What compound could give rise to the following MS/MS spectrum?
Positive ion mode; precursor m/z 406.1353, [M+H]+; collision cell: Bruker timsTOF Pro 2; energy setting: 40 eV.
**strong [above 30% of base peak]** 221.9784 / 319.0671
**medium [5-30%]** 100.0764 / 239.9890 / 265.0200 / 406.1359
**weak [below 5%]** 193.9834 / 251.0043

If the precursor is [M+H]+, then M = 406.1353 - 1.0073 = 405.1280 Da.
Elemental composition C20H24ClN3O2S (+0.6 ppm, RDBE 10), picked from 150 formulas within 10 ppm.
How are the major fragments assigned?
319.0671 C16H16ClN2OS+, loss of morpholine (C4H9NO)
265.0200 C12H10ClN2OS+, loss of C8H15NO
221.9784 C10H5ClNOS+, loss of C10H20N2O
100.0764 C5H10NO+, loss of C15H15ClN2OS; methylene-morpholinium
Fragment-to-structure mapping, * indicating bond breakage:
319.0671 *CC1CCCN(C(=O)c2csc(-c3ccc(Cl)cc3)n2)C1
221.9784 *C(=O)c1csc(-c2ccc(Cl)cc2)n1
100.0764 *CN1CCOCC1
Result: 4-{[(3R)-1-[2-(4-chlorophenyl)-1,3-thiazole-4-carbonyl]piperidin-3-yl]methyl}morpholine | C20H24ClN3O2S | O=C(c1csc(-c2ccc(Cl)cc2)n1)N1CCCC(CN2CCOCC2)C1
